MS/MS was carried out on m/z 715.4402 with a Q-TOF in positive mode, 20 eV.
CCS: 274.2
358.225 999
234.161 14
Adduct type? [2M+H]+. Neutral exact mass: 357.2165. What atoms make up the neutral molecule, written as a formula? C19H27N5O2. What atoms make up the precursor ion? C38H55N10O4+. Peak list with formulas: 358.225 C19H28N5O2+. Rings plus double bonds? 9. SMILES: c1(C2CCCCN2C(=O)c2cc(C(C)(C)C)n[nH]2)nnc(C2CCC2)o1.
